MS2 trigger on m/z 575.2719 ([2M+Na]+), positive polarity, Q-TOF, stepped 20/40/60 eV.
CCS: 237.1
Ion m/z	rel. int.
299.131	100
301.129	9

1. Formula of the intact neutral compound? C14H20N4S
